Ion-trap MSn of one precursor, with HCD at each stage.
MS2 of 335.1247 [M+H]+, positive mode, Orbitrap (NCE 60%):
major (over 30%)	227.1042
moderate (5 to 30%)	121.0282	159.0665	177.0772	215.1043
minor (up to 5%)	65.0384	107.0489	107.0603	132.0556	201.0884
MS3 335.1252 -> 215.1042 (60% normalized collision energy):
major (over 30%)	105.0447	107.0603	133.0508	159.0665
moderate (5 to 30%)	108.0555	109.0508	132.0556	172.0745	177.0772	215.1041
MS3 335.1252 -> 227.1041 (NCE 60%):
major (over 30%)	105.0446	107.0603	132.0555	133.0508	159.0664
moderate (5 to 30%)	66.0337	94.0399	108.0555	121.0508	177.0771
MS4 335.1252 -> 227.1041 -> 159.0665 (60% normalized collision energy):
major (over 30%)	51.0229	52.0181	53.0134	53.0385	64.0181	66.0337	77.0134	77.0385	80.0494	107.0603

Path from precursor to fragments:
C17H15N6O2+ -(C7H4O2)-> C10H11N6+
C17H15N6O2+ -(C6H4O2)-> C11H11N6+
formula: C17H14N6O2
smiles: Cn1nccc1-c1ccnc2nc(C3COc4ccccc4O3)nn12
name: 2-(2,3-dihydro-1,4-benzodioxin-2-yl)-7-(1-methyl-1H-pyrazol-5-yl)[1,2,4]triazolo[1,5-a]pyrimidine
